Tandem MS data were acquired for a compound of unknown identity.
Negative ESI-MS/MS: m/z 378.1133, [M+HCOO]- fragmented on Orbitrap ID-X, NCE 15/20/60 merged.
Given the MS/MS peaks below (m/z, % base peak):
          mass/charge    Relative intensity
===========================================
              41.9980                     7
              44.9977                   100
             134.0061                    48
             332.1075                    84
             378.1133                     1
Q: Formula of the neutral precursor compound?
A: C16H19N3O3S
Q: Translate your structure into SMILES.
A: COC(=O)N1CCC(CNC(=O)c2ccc3ncsc3c2)CC1
